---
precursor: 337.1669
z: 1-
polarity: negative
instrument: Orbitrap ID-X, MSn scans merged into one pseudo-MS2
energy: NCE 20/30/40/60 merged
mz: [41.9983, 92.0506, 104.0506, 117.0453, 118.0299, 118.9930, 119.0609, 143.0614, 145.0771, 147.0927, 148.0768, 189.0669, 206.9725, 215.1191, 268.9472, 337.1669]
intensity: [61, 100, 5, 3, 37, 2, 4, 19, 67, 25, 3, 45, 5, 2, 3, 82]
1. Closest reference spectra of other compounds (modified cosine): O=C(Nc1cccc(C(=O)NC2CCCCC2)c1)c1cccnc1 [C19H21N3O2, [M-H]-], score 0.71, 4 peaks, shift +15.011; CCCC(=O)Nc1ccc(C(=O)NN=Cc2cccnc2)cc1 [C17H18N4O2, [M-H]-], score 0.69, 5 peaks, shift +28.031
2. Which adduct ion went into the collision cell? [M-H]-
3. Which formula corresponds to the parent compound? C19H22N4O2
4. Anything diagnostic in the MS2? 41.9983 = cyanate
5. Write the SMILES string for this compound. CCNC(=O)c1ccc(NC(=O)N2CCCC2c2cccnc2)cc1
